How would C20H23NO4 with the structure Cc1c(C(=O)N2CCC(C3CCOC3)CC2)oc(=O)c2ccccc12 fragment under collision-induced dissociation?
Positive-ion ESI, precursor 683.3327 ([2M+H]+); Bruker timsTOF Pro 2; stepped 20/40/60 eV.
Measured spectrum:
342.170 / 100, 187.039 / 8, 159.045 / 20, 131.050 / 4
Collision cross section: 261.3
